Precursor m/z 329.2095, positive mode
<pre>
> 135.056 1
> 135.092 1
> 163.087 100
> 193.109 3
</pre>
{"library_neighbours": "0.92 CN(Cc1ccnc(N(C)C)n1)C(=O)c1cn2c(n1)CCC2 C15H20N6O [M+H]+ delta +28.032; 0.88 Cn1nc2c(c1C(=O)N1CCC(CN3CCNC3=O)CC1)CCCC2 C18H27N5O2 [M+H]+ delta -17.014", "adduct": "[M+H]+", "neutral_mass": "328.2012", "candidate_formulas": "C14H25FN6O2 (-0.2 ppm), C19H27F3O (+2.5 ppm), C17H24N6O (+3.2 ppm); 24 CHNOPSFCl formulas within 10 ppm", "formula": "C17H24N6O", "precursor_ion": "C17H25N6O+", "fragments": "163.087 C9H11N2O+", "name": "2-methyl-3-{3-[(1H-1,2,3-triazol-1-yl)methyl]piperidine-1-carbonyl}-4,5,6,7-tetrahydro-2H-indazole", "smiles": "Cn1nc2c(c1C(=O)N1CCCC(Cn3ccnn3)C1)CCCC2", "instrument": "Bruker timsTOF Pro 2", "collision_energy": "40 eV", "ccs": "171.0"}
